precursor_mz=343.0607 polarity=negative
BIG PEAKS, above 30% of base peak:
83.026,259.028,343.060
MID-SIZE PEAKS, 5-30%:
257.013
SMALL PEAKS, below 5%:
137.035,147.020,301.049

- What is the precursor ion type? [M-H]-
- Formula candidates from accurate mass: C16H13ClN4O3 (+1.0 ppm), C10H16F3N4O2PS (-1.1 ppm), C16H12F4O4 (+2.3 ppm), C10H14F2N2O9 (+3.6 ppm), C11H15F3N2O5S (+7.6 ppm); 116 CHNOPSFCl formulas within 10 ppm
- Top-ranked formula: C16H13ClN4O3
- Structure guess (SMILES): Cc1nc(C(NC(=O)c2cncc(O)c2)c2ccc(Cl)cc2)no1
- Instrument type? Bruker timsTOF Pro 2
- Collision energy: 20 eV
- Collision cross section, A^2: 191.3
